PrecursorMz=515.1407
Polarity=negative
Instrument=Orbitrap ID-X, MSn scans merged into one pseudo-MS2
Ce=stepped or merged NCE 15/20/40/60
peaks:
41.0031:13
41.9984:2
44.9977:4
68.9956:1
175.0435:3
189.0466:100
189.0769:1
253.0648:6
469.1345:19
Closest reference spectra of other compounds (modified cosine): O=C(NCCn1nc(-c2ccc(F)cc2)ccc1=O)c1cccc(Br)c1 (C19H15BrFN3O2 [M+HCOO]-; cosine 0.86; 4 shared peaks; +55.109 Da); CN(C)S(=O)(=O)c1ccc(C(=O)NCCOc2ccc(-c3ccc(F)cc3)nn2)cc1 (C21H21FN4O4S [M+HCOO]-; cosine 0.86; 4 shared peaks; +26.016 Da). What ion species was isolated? [M+HCOO]-. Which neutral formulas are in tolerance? C23H23FN4O4S (+0.2 ppm), C19H22N10OS2 (+1.2 ppm), C17H24FN8O3PS (+2.4 ppm); 178 CHNOPSFCl formulas within 5 ppm. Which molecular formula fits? C23H23FN4O4S. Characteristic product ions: 41.9984 = cyanate. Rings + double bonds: 14. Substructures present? amide, sulfonamide, benzene ring, pyrrolidine, aryl fluoride. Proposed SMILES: O=C(NCCn1nc(-c2ccc(F)cc2)ccc1=O)c1ccc(S(=O)(=O)N2CCCC2)cc1.
